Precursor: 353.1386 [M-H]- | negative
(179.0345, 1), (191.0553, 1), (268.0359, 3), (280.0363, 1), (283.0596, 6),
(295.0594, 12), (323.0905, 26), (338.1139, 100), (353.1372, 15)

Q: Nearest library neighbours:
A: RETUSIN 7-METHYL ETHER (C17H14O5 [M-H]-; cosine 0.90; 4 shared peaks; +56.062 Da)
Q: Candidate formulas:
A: C14H25ClF2N4S (+0.6 ppm), C21H22O5 (-2.4 ppm), C13H24ClFN4O4 (-3.2 ppm), C9H20ClFN10O2 (+4.4 ppm); 36 CHNOPSFCl formulas within 5 ppm
Q: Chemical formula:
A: C21H22O5
Q: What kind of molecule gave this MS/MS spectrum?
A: Phenylpropanoids and polyketides > 2-arylbenzofuran flavonoids
Q: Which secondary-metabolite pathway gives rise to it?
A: Shikimates and Phenylpropanoids; Isoflavonoids; 2-arylbenzofurans
Q: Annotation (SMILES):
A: CC(C)=CCc1c(OC)cc2oc(-c3ccc(O)cc3O)cc2c1OC
Q: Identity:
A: Gancaonin I
Q: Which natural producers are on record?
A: Glycyrrhiza uralensis
Q: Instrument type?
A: Orbitrap ID-X
Q: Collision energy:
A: NCE 30%
